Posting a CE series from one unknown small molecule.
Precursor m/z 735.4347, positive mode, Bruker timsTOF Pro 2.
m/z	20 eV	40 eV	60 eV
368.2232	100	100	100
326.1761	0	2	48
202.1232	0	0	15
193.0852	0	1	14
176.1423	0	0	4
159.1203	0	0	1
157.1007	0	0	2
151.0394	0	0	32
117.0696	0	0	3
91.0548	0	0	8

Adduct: [2M+H]+
Formula: C23H29NO3
Name: 4-benzyl-1-[3-methoxy-4-(propan-2-yloxy)benzoyl]piperidine
Smiles: COc1cc(C(=O)N2CCC(Cc3ccccc3)CC2)ccc1OC(C)C
